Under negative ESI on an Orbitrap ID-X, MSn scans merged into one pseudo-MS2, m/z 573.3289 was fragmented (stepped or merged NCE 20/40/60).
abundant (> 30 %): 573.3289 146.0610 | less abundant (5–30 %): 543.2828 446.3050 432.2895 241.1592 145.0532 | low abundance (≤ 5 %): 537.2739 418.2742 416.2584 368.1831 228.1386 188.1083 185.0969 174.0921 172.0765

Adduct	[M-H]-
Neutral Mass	574.3382
Candidate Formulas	C29H41F3N8O (+1.1 ppm), C30H50Cl2F2N4 (-3.3 ppm), C33H45F3N2O3 (-3.6 ppm), C29H51ClN2O7 (-4.0 ppm); 127 CHNOPSFCl formulas within 5 ppm
Formula	C33H45F3N2O3
Precursor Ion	C33H44F3N2O3-
Fragments	543.2828 C31H38F3N2O3-; 446.3050 C28H39F3N-; 432.2895 C27H37F3N-; 418.2742 C28H36NO2-; 241.1592 C17H21O-; 185.0969 C13H13O-; 146.0610 C9H8NO-; 145.0532 C9H7NO-
Rdbe	11
Smiles	C1CC2C(C)(C)C(=O)C(C#N)=CC2(C)C2CC(=O)C3C4CC(C)(C)CCC4(C(=O)NCC(F)(F)F)CCC3(C)C12C
Name	CDDO-dhTFEA
